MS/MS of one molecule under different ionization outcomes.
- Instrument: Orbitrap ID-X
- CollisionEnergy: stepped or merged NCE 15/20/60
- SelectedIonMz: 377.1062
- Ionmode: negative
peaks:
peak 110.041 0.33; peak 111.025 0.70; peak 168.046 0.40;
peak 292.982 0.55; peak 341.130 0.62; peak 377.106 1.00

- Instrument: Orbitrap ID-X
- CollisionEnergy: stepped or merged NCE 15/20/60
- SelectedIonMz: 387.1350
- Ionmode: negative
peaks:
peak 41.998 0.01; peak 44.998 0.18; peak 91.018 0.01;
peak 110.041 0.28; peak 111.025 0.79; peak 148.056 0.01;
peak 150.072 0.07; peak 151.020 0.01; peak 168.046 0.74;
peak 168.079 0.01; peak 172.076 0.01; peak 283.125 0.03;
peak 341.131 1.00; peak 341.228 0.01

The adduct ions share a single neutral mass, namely 342.1368 from 377.1062 as [M+Cl]-, 342.1368 from 387.1350 as [M+HCOO]-.
formula	C19H19FN2O3
fragments	from the [M+Cl]- precursor, 341.130 C19H18FN2O3-; 168.046 C8H7FNO2-; 111.025 C6H4FO-
smiles	O=C(COc1ccc(F)cc1)NC1CCC(=O)NC1c1ccccc1
